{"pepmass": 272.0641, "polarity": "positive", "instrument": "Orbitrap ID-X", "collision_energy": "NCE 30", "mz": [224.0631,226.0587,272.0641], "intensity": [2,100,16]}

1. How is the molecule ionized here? [M+H]+
2. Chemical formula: C11H8F3N3O2
3. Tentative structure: O=C(O)CNc1nc(C(F)(F)F)nc2ccccc12
